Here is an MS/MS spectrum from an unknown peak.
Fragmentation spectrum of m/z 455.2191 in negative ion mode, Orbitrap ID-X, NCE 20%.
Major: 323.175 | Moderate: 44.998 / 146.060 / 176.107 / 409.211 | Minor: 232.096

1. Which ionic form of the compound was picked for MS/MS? [M+HCOO]-
2. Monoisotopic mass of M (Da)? 410.2206
3. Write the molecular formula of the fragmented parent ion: C25H31N2O6-
4. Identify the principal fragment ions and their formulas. 44.998 CHO2-
5. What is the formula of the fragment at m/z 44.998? CHO2-
6. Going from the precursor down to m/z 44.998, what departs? C24H30N2O4
7. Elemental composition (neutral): C24H30N2O4
8. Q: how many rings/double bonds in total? 11
9. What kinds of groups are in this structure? ester, amide, methoxy, benzene ring
10. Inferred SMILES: COC(=O)CCNC(=O)C(Cc1ccccc1)NC(=O)c1ccc(C(C)(C)C)cc1
